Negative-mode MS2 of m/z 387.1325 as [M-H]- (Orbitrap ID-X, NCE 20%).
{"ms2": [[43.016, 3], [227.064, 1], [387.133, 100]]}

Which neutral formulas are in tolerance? C21H19F3N2O2 (-0.2 ppm), C14H19F3N8S (-2.0 ppm), C15H29FO6S2 (+2.1 ppm), C9H22F5N6O3P (-3.5 ppm), C17H21N6O3P (-3.9 ppm); 63 CHNOPSFCl formulas within 5 ppm
Molecular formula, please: C21H19F3N2O2
Precursor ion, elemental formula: C21H18F3N2O2-
Suggested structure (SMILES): O=C(Nc1ccc2c(c1)N(C(=O)C1CC1)CCC2)c1ccc(C(F)(F)F)cc1
